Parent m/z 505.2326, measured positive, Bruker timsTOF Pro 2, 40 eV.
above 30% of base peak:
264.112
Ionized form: [2M+Na]+
Mass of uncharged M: 241.1215
Based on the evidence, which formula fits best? C14H15N3O
For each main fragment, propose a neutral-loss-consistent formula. 264.112 C14H15N3NaO+
